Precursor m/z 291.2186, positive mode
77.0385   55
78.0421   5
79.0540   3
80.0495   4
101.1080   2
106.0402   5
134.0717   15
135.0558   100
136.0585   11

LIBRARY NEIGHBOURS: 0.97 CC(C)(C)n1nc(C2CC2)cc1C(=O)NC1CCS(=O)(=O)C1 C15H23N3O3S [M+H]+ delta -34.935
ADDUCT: [M+H]+
FORMULA: C16H26N4O
FRAGMENTS: 135.0558 C7H7N2O+; 134.0717 C7H8N3+; 106.0402 C5H4N3+
SMILES: CC(C)(C)N1CCCN(C(=O)c2cc(C3CC3)[nH]n2)CC1
NAME: 1-tert-butyl-4-(5-cyclopropyl-1H-pyrazole-3-carbonyl)-1,4-diazepane
INSTRUMENT: Bruker timsTOF Pro 2
COLLISION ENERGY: 60 eV
CCS: 172.2
